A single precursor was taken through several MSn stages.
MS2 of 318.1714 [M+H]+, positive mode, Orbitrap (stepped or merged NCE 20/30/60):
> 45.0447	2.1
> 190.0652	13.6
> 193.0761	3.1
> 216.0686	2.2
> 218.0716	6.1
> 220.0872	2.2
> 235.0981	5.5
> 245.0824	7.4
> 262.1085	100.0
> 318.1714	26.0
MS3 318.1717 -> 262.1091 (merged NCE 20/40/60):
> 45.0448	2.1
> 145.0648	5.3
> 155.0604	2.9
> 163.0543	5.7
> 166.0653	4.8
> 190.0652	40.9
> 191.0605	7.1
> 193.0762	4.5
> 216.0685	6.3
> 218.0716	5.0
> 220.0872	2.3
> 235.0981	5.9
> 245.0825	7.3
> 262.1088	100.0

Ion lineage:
C19H20N5+ -(C4H8)-> C15H12N5+
{"formula": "C19H19N5", "smiles": "c12ccccc1cccc2-c1nn(C(C)(C)C)c2ncnc(N)c12"}
